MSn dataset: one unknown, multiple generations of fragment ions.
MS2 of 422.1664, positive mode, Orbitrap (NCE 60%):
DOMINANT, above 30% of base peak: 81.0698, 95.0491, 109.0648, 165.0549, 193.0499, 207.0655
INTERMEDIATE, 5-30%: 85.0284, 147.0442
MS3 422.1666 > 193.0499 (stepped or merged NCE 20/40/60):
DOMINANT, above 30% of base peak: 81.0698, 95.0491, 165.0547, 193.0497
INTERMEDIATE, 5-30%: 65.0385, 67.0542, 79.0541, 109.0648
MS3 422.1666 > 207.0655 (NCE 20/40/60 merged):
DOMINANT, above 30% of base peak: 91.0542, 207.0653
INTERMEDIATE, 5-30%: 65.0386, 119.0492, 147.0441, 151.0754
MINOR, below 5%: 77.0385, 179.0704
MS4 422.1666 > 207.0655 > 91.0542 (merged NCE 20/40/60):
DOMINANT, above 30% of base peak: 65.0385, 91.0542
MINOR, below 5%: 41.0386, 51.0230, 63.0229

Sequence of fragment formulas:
C17H28NO11+ -(C7H19NO7)-> C10H9O4+
C17H28NO11+ -(C6H17NO7)-> C11H11O4+ -(C4H4O4)-> C7H7+
The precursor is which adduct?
[M+NH4]+
What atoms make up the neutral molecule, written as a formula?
C17H24O11
What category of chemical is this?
Terpene glycosides
Natural-product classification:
Terpenoids > Monoterpenoids > Iridoids monoterpenoids
Any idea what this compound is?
Hastatoside
SMILES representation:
C1=C(C(=O)OC)C2(O)C(=O)CC(C)C2C(OC2OC(CO)C(O)C(O)C2O)O1
Has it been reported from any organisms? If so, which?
Verbena officinalis, Penstemon secundiflorus, Verbena hastata, Penstemon nitidus and 2 more
